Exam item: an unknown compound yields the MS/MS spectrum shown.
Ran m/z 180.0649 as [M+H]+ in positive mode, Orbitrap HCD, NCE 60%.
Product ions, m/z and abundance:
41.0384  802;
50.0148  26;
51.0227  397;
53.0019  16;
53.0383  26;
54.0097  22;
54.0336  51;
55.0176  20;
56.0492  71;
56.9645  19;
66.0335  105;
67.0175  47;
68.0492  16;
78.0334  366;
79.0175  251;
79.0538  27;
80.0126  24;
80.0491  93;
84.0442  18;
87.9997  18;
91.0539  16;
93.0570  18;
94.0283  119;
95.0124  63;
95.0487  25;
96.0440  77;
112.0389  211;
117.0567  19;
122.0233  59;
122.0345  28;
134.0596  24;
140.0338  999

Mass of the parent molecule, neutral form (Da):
179.0582
Which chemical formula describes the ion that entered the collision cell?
C9H10NO3+
Main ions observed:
140.0338 C6H6NO3+; 112.0389 C5H6NO2+; 94.0283 C5H4NO+; 80.0491 C5H6N+; 79.0175 C5H3O+; 78.0334 C5H4N+; 66.0335 C4H4N+; 41.0384 C3H5+
Fragment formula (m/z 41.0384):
C3H5+
Proposed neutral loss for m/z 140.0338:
C3H4
Molecular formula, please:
C9H9NO3
Unsaturation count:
6
Anyone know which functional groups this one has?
carboxylic acid, pyridine
Compound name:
1-cyclopropyl-6-oxo-1,6-dihydropyridine-3-carboxylic acid
Output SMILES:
O=C(O)c1ccc(=O)n(C2CC2)c1
